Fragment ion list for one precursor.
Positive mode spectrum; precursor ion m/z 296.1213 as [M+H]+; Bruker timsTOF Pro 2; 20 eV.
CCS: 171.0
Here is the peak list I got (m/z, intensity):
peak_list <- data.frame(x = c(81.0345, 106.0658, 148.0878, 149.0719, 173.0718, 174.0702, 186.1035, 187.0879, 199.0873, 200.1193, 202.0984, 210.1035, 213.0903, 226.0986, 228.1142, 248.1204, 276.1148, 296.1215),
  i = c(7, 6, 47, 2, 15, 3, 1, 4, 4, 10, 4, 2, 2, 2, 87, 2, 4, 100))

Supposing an [M+H]+ ion, M works out to 296.1213 - 1.0073 = 295.1140 Da.
Accurate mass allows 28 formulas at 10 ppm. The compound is C14H15F2N3O2 (+2.7 ppm, 8 rings plus double bonds).
Assign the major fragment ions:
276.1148 C14H15FN3O2+, loss of hydrogen fluoride (FH)
173.0718 C7H10FN2O2+, loss of C7H6FN
The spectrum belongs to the C14H15F2N3O2 compound CCc1ccnc(-c2noc(C3CC(OC(F)F)C3)n2)c1.
